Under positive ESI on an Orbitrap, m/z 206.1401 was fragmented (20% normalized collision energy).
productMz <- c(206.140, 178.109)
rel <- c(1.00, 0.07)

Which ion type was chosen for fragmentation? [M+H]+. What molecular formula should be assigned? C10H15N5. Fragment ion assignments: 178.109 C8H12N5+. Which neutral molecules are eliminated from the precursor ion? C2H4 (ethylene) to 178.109. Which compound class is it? Organoheterocyclic compounds > Triazolopyrimidines. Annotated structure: CCN(CC)c1cc(C)nc2ncnn12. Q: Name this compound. trapidil.
